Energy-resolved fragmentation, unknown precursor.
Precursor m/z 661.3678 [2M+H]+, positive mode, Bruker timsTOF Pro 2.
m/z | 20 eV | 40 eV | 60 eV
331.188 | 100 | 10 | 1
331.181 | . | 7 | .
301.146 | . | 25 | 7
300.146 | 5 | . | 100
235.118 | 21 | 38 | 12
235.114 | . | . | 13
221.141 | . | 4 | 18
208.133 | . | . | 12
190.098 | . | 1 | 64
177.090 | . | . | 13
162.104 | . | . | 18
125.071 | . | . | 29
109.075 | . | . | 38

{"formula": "C16H22N6O2", "smiles": "Cc1c(C2C(NCc3nc(C4CC4)no3)CC(=O)N2C)cnn1C"}
